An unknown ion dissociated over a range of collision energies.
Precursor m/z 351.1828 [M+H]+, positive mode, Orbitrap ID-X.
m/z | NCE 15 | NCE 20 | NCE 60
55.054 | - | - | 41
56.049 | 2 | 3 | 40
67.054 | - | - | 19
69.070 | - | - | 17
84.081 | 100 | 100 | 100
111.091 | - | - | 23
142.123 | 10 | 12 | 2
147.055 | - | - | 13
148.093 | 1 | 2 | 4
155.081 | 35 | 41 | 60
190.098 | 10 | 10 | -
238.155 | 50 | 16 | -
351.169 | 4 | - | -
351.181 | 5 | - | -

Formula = C17H23FN4O3
Smiles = O=C1NCCCCC1NC(=O)N1CCC(Oc2ncccc2F)CC1
